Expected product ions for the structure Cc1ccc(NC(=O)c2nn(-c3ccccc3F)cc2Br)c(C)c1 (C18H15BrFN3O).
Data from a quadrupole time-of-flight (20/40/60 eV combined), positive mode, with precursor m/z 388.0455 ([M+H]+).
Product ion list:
- LARGE, over 30%: 160.044 [C9H5FN2+] 266.957 [C10H5BrFN2O+]
- MEDIUM, 5 to 30%: 95.029 [C6H4F+] 133.033 159.036 [C9H4FN2+] 388.046 [C18H16BrFN3O+]
- SMALL, up to 5%: 122.041 132.025 140.037 [C9H4N2+]
